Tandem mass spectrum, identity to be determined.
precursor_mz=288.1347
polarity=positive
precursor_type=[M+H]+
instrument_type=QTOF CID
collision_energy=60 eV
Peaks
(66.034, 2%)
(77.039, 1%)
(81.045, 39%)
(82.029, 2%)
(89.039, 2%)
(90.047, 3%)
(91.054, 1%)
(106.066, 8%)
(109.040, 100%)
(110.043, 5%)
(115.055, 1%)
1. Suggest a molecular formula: C15H17N3O3
2. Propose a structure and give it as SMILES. Cc1nc(C(=O)Nc2ccc(CC(C)C(=O)O)cc2)c[nH]1
